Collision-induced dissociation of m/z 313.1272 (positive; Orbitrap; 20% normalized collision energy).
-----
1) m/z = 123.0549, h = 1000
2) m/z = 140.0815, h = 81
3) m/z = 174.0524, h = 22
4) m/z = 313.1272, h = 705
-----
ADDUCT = [M+H]+
CANDIDATE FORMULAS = C14H15F3N4O (+0.4 ppm), C15H20O7 (-3.1 ppm), C11H25ClN4S2 (-3.2 ppm); 23 CHNOPSFCl formulas within 5 ppm
FORMULA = C14H15F3N4O
RDBE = 8
GROUPS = amide; pyridine; pyrazole; trifluoromethyl
SMILES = Cc1c(C(=O)NC(C)c2ccc(C(F)(F)F)nc2)cnn1C
